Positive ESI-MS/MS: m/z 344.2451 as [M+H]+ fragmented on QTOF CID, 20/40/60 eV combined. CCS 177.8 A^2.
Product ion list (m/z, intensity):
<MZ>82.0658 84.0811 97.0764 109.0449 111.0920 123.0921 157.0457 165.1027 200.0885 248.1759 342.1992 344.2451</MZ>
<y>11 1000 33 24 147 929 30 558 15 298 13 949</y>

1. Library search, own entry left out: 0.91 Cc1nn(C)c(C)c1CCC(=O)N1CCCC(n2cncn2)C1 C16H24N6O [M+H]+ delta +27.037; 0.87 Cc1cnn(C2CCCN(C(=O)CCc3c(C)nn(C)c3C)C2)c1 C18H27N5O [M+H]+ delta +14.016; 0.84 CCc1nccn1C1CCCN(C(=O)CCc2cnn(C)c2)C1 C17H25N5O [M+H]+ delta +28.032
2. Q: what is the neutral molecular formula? C19H29N5O
3. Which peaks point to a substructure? 84.0811 = tetrahydropyridinium (piperidine type)
4. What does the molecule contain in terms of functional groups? amide; piperidine; imidazole; pyrazole
5. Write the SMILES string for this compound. CCc1nccn1C1CCCN(C(=O)CCc2c(C)nn(C)c2C)C1
